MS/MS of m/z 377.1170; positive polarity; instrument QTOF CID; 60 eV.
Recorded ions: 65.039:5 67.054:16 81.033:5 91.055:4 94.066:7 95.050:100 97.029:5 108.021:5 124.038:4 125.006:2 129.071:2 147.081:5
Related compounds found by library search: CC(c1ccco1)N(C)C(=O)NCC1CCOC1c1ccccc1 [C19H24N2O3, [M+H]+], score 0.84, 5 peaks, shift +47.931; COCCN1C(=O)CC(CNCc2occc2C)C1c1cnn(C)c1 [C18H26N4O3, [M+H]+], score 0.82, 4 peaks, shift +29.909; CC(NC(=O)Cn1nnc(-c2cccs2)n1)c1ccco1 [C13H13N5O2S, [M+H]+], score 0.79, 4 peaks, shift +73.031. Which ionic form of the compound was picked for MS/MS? [M+H]+. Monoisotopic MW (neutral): 376.1093. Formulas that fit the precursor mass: C18H20N2O5S (+1.1 ppm), C11H17FN8O4S (+5.2 ppm), C12H20ClF3N4O4 (-7.4 ppm), C17H19F3O6 (-9.7 ppm); 136 CHNOPSFCl formulas within 10 ppm. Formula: C18H20N2O5S. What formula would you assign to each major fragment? 124.038 C6H6NO2+; 108.021 C6H4O2+; 97.029 C5H5O2+; 95.050 C6H7O+; 94.066 C6H8N+; 81.033 C5H5O+; 67.054 C5H7+; 65.039 C5H5+. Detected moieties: amide; sulfone; benzene ring; furan. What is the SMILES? NC(=O)C1CCCC1NC(=O)c1ccc(CS(=O)(=O)c2ccccc2)o1.
